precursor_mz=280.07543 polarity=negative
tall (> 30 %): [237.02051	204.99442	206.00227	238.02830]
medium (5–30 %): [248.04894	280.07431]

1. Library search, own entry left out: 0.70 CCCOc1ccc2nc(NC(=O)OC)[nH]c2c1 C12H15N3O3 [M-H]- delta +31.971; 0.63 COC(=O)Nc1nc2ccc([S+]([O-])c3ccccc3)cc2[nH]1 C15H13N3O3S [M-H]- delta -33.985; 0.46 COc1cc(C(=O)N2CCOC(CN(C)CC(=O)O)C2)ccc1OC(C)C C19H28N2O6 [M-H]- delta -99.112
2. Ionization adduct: [M-H]-
3. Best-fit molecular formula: C12H15N3O3S
4. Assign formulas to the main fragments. 248.04894 C11H10N3O2S-, 238.02830 C9H8N3O3S-, 237.02051 C9H7N3O3S-, 206.00227 C8H4N3O2S-, 204.99442 C8H3N3O2S-
5. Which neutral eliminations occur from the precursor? CH4O (methanol) to 248.04894; C3H6 (propene) to 238.02830
6. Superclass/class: Benzimidazoles
7. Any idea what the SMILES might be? CCC[S+]([O-])c1ccc2nc(NC(=O)OC)[nH]c2c1
8. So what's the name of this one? Ricobendazole
9. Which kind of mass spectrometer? Orbitrap ID-X
10. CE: NCE 20%
